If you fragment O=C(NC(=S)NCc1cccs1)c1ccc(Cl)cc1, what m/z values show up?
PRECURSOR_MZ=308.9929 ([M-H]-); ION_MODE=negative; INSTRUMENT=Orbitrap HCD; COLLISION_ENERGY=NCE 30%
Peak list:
mz	rel. int. (%)	label
41.998	15	CNO-
57.975	16	CNS-
154.006	100	C7H5ClNO-
162.997	2
170.967	5
250.009	15
275.004	7
